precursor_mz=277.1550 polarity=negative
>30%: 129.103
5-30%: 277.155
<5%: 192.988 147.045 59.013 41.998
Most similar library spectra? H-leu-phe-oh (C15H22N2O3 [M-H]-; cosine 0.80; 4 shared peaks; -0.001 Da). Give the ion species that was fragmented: [M-H]-. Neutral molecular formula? C15H22N2O3. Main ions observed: 147.045 C9H7O2-, 129.103 C6H13N2O-, 59.013 C2H3O2-. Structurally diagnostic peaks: 59.013 = acetate or sugar cross-ring ion. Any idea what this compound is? 3-(2-amino-2-ethylbutanamido)-3-phenylpropanoic acid. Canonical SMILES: CCC(N)(CC)C(=O)NC(CC(=O)O)c1ccccc1. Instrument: Orbitrap ID-X. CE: NCE 30%.
